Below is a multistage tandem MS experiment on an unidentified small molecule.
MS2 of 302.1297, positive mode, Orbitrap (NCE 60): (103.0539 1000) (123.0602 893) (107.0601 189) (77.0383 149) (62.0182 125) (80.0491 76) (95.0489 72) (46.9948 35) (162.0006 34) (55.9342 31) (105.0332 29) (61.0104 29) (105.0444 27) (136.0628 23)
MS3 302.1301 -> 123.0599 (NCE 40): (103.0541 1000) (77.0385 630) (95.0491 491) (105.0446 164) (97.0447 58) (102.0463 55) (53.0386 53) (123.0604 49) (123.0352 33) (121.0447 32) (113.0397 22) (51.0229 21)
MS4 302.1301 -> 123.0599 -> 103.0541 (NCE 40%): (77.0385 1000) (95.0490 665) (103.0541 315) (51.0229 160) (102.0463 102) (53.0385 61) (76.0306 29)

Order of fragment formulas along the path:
C16H17FN3O2+ -(C8H9N3O2)-> C8H8F+ -(FH)-> C8H7+
Q: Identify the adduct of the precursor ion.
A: [M+H]+
Q: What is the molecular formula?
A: C16H16FN3O2
Q: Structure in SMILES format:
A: O=C(NCCc1ccc(F)cc1)c1cc2c(nn1)CCOC2
